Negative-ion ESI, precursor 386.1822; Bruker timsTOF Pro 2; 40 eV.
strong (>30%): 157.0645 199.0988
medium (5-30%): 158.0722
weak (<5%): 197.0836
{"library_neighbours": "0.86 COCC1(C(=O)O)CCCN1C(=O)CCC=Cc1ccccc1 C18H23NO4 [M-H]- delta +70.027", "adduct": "[M+HCOO]-", "formula": "C18H23N5O2", "fragments": "199.0988 C11H11N4-; 158.0722 C9H8N3-", "groups": "methoxy; urea; benzene ring", "smiles": "C(NC(=O)N1CCn2c(nnc2-c2ccccc2)C1)C1(OC)CCC1"}
